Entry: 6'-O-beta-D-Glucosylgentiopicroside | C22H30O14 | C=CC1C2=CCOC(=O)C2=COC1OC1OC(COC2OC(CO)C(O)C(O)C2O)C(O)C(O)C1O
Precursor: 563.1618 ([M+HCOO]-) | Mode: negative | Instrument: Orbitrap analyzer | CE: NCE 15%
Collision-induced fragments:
89.0238;0.14
101.0238;0.22
113.0237;0.04
119.0343;0.10
143.0342;0.07
149.0600;0.11
161.0446;0.20
179.0552;1.00
193.0497;0.03
221.0658;0.14
323.0975;0.07
341.1079;0.38
